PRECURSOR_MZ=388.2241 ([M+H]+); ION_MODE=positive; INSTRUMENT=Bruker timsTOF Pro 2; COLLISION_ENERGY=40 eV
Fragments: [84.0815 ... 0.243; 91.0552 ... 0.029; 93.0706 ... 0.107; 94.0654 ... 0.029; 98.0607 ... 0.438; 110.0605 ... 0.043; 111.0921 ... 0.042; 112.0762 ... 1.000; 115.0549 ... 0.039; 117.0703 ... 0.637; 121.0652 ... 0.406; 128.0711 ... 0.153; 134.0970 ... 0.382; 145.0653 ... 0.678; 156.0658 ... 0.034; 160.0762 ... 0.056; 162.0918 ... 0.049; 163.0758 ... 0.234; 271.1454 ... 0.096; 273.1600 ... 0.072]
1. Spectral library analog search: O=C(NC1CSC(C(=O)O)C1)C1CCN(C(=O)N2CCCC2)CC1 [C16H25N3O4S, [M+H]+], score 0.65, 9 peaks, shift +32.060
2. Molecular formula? C21H29N3O4
3. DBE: 9
4. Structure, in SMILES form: Cc1ccc(C(CNC(=O)C2CCN(C(=O)N3CCCC3)CC2)C(=O)O)cc1
